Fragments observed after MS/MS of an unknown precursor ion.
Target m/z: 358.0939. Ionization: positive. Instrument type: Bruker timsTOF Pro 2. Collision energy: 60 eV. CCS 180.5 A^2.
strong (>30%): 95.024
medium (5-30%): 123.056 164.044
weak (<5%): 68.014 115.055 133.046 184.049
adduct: [M+H]+
formula: C16H15ClF3N3O
smiles: CCn1cc(C(=O)NC2(c3cc(C(F)(F)F)ccc3Cl)CC2)cn1
